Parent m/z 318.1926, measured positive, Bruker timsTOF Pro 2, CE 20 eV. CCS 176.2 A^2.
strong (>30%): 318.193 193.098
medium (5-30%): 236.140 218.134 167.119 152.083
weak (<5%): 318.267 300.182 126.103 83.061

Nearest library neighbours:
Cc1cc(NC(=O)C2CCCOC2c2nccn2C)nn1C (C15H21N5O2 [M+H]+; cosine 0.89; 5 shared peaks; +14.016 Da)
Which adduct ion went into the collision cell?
[M+H]+
Formula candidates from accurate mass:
C16H23N5O2 (+0.5 ppm), C11H23F4N5O (+4.6 ppm), C14H28N3O3P (-4.7 ppm); 14 CHNOPSFCl formulas within 10 ppm
Q: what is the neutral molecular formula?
C16H23N5O2
Assign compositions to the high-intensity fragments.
236.140 C12H18N3O2+; 193.098 C10H13N2O2+; 167.119 C9H15N2O+; 152.083 C7H10N3O+
What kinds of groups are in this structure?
amide, imidazole, pyrazole
Annotation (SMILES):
CCc1cc(NC(=O)C2CCCOC2c2nccn2C)n(C)n1
